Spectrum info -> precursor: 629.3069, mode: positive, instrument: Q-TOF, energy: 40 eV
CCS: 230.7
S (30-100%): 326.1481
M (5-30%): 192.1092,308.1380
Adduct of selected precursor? [2M+Na]+
Top-ranked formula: C16H21N3O3
Assign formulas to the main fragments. 326.1481 C16H21N3NaO3+; 308.1380 C16H19N3NaO2+
IHD? 8
